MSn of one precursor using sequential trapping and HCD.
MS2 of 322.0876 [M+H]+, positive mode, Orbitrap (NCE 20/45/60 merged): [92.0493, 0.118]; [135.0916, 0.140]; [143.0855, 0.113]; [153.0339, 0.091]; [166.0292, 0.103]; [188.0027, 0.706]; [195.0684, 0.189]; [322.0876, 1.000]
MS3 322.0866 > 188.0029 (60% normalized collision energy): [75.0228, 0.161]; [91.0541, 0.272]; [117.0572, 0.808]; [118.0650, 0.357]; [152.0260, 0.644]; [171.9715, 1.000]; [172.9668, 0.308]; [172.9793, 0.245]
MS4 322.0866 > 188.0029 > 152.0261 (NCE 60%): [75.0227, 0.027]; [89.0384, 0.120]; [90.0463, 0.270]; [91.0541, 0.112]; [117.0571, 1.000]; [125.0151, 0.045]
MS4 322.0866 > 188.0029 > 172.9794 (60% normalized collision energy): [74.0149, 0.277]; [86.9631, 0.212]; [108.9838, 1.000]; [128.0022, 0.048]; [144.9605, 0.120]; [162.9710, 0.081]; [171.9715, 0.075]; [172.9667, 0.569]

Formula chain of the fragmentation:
C16H18Cl2N3+ -(C8H10N2)-> C8H8Cl2N+ -(ClH)-> C8H7ClN+
C16H18Cl2N3+ -(C8H10N2)-> C8H8Cl2N+ -(CH3)-> C7H5Cl2N+
formula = C16H17Cl2N3
smiles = Clc1cccc(N2CCN(Cc3ccncc3)CC2)c1Cl
